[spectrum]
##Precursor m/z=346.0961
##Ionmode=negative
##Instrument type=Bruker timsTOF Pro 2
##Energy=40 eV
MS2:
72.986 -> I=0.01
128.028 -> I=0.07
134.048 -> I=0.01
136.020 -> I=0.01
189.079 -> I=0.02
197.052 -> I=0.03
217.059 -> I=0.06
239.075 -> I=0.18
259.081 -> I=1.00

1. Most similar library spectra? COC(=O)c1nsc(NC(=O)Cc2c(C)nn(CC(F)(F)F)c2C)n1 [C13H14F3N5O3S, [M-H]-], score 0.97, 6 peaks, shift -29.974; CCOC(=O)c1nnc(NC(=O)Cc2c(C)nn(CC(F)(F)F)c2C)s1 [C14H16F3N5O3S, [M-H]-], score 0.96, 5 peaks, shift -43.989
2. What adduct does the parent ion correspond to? [M-H]-
3. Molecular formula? C13H16F3N5OS
4. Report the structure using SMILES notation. CCc1nnc(NC(=O)Cc2c(C)nn(CC(F)(F)F)c2C)s1
